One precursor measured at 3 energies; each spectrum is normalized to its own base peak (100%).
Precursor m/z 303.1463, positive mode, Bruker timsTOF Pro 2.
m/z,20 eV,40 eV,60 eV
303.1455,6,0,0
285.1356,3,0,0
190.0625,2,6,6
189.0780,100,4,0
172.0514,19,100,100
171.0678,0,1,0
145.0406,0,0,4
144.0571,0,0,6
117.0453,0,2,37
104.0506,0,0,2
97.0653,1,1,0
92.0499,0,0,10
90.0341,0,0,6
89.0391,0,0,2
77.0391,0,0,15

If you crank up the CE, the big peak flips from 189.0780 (C9H9N4O+) to 172.0514 (C9H6N3O+).
{"adduct": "[M+H]+", "formula": "C15H18N4O3", "smiles": "O=C(NC1(CO)CCOCC1)c1ncn(-c2ccccc2)n1"}
